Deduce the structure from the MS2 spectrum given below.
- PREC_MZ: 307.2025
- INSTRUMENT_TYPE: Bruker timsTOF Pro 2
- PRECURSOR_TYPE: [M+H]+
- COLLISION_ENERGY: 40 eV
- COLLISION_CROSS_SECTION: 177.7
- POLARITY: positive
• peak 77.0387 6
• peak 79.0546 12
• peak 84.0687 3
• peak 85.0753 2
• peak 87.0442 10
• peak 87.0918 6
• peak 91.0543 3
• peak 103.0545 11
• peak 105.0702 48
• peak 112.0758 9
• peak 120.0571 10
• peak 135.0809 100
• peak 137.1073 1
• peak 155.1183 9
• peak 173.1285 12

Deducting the [M+H]+ adduct from the precursor gives 307.2025 - 1.0073 = 306.1952 Da.
Considering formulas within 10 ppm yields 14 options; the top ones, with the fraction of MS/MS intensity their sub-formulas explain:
C17H26N2O3 +2.9 ppm, 99%
C15H23FN6 -5.2 ppm, 37%
C11H27N6O2P +6.2 ppm, 26%
C10H23FN8O2 +7.9 ppm, 30%
Peak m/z 173.1285 is consistent with C8H17N2O2+, a subformula of C17H26N2O3 but not of C15H23FN6.
C17H26N2O3 (+2.9 ppm, RDBE 6) gives the best fit to the product ions.
Consistent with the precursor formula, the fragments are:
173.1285 C8H17N2O2+, loss of C9H10O
135.0809 C9H11O+, loss of C8H16N2O2
105.0702 C8H9+, loss of C9H18N2O3
103.0545 C8H7+, loss of C9H20N2O3
79.0546 C6H7+, loss of C11H20N2O3
Fragment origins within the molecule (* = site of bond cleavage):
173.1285 *N1CCN(CCCC(=O)O)CC1
135.0809 *C(C)c1cccc(OC)c1
105.0702 *c1cccc(C(*)C)c1
103.0545 *c1cccc(C(*)C)c1
Correct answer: COc1cccc(C(C)N2CCN(CCCC(=O)O)CC2)c1 with formula C17H26N2O3
